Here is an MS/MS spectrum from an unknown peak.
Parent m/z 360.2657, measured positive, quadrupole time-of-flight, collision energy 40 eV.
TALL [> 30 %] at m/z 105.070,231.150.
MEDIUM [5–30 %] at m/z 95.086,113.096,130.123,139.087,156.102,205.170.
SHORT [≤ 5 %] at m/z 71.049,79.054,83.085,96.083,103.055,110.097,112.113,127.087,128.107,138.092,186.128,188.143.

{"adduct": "[M+H]+", "formula": "C21H33N3O2", "groups": "alcohol, tertiary amine, urea, benzene ring, pyrrolidine", "smiles": "N1(CCc2ccccc2)CCC(CNC(=O)N2CCCC2(CC)CO)C1"}
